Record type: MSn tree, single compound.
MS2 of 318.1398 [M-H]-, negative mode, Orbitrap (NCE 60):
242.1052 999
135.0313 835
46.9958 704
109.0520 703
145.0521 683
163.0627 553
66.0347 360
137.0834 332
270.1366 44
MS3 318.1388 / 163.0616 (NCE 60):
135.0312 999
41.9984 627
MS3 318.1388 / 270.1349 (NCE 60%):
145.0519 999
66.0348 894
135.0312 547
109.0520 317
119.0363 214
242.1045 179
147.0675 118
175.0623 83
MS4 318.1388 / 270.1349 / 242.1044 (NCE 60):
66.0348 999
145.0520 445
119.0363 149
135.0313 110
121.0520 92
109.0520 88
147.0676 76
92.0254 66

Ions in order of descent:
C15H20N5OS-, minus C8H13NS gives C7H7N4O-
C15H20N5OS-, minus CH4S gives C14H16N5O-, minus C2H4 gives C12H12N5O-
FORMULA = C15H21N5OS
SMILES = CSCCC(C(=O)Nc1n[nH]c(C2CCC2)n1)n1cccc1
